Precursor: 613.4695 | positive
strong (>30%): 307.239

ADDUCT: [2M+H]+
FORMULA: C18H30N2O2
PRECURSOR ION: C36H61N4O4+
RDBE: 5
INSTRUMENT: Bruker timsTOF Pro 2
COLLISION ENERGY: 20/40/60 eV combined
CCS: 253.1
